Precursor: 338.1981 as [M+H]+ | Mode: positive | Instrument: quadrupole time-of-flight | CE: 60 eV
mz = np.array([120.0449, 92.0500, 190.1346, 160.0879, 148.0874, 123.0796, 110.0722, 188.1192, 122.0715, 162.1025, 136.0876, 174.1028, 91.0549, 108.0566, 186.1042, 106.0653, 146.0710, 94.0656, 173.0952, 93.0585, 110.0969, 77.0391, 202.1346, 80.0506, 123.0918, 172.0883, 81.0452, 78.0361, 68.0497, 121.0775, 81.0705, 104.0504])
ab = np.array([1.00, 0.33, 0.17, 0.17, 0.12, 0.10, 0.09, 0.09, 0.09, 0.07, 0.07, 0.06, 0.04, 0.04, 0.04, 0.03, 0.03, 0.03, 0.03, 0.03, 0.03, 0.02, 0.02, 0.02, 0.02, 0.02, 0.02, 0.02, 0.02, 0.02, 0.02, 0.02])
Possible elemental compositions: C19H23N5O (+1.7 ppm), C16H24FN5O2 (-1.7 ppm), C17H28N3O2P (-3.2 ppm), C15H31NO5S (-4.4 ppm), C13H28ClN5O3 (+8.2 ppm); 23 CHNOPSFCl formulas within 10 ppm. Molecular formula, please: C19H23N5O. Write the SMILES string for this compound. O=C(Cc1ccncc1)N1CC(c2nc(C3CC3)n[nH]2)C(C2CC2)C1.
